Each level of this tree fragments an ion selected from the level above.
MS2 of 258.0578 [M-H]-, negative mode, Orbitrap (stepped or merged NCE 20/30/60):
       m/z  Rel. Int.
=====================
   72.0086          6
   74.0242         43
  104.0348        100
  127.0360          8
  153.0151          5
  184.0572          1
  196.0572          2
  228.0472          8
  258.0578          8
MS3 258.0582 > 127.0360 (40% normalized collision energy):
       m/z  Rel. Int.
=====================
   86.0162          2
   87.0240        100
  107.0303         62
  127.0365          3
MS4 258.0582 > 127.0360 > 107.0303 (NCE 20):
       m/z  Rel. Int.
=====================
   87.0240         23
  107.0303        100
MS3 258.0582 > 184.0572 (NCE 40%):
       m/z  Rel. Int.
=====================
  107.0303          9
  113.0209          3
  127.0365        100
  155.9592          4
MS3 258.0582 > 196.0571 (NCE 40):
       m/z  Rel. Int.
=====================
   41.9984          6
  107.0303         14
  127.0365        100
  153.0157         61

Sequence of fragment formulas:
C11H10F2NO4- -(C4H5NO4)-> C7H5F2- -(FH)-> C7H4F-
C11H10F2NO4- -(C2H2O3)-> C9H8F2NO-
C11H10F2NO4- -(CH2O3)-> C10H8F2NO-
Which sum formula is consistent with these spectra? C11H11F2NO4. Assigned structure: O=C(Cc1ccc(F)c(F)c1)NC(CO)C(=O)O.
